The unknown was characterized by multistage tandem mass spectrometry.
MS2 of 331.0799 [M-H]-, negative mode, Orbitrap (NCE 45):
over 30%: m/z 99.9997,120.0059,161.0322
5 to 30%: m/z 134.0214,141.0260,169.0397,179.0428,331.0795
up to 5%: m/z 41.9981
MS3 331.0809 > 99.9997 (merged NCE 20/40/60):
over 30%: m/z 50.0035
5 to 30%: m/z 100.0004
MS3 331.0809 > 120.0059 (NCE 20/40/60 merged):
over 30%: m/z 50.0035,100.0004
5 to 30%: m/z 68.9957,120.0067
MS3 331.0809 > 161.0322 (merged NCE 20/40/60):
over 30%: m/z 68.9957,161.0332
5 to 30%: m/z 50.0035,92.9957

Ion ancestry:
C16H10F3N4O- -(C10H6N2O)-> C6H4F3N2-
- Neutral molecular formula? C16H11F3N4O
- Structure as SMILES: Cc1nc(C(=O)Nc2cccc3ncccc23)cc(C(F)(F)F)n1
